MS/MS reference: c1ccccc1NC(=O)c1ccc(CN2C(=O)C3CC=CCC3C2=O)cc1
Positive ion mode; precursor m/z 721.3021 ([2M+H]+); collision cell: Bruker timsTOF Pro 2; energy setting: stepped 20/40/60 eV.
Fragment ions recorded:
[164.0709,2] "C9H10NO2+" / [210.0922,6] "C14H12NO+" / [268.0975,9] "C16H14NO3+" / [361.1551,100] "C22H21N2O3+"
CCS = 263.3
